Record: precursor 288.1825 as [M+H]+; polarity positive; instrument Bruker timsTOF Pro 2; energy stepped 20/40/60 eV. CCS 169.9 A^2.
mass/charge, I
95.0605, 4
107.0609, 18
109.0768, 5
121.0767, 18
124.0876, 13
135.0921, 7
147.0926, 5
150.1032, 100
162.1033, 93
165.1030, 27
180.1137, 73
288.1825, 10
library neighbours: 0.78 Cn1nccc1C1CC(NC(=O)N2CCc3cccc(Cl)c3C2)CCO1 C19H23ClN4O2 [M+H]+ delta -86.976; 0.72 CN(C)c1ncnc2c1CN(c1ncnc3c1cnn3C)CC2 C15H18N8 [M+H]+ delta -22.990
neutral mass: 287.1746
formula: C15H21N5O
fragments: 180.1137 C9H14N3O+, 165.1030 C9H13N2O+, 162.1033 C9H12N3+, 150.1032 C8H12N3+, 107.0609 C6H7N2+
smiles: Cc1cc(C)nc(NC2CCOC(c3ccnn3C)C2)n1
